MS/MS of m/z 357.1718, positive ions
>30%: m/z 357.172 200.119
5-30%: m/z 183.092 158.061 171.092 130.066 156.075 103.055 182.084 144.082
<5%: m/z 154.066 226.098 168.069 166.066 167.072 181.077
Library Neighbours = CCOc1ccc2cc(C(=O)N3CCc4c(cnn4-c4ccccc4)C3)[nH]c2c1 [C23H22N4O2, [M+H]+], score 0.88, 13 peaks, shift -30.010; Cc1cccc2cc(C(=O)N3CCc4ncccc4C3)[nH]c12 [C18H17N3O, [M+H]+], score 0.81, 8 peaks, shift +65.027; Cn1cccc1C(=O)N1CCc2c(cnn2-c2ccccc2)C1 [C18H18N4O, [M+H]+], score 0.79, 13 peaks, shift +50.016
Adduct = [M+H]+
Formula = C22H20N4O
Groups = amide, benzene ring, indole, pyrazole
Smiles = Cc1ccc2cc(C(=O)N3CCc4c(cnn4-c4ccccc4)C3)[nH]c2c1
Name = 6-methyl-2-{1-phenyl-1H,4H,5H,6H,7H-pyrazolo[4,3-c]pyridine-5-carbonyl}-1H-indole
Instrument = Bruker timsTOF Pro 2
Collision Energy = stepped 20/40/60 eV
Ccs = 196.8
